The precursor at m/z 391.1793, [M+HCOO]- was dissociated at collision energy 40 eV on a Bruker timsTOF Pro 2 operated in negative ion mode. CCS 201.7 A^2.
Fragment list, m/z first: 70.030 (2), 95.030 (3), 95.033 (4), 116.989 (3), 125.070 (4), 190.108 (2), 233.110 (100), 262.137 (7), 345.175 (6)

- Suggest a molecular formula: C18H23FN4O2
- Peak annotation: 345.175 C18H22FN4O2-, 262.137 C14H17FN3O-, 233.110 C13H14FN2O-
- Deduced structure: C1(NC(=O)NCc2cc(C)no2)CCN(Cc2ccc(F)cc2)CC1
